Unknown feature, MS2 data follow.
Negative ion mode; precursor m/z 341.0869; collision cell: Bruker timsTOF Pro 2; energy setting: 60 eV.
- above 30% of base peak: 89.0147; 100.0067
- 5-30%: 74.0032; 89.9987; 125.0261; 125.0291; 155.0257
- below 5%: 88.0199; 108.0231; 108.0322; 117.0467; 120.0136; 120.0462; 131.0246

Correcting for [M-H]-, the parent compound comes out at 341.0869 + 1.0073 = 342.0942 Da.
Mass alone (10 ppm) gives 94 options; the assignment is C14H13F3N4O3, error +0.6 ppm, RDBE 9.
Main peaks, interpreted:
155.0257 C6H4FN2O2-, loss of C8H8F2N2O
108.0322 C5H4N2O-, loss of C9H8F3N2O2
89.9987 C5NO-, loss of C9H12F3N3O2
89.0147 C5HN2-, loss of C9H11F3N2O3
74.0032 C5N-, loss of C9H12F3N3O3
Pieces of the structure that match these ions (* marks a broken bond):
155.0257 *Nc1ccc(F)cc1[N+](=O)[O-]
Solution: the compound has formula C14H13F3N4O3 and SMILES Cc1nn(C(F)F)c(C)c1CC(=O)Nc1ccc(F)cc1[N+](=O)[O-].
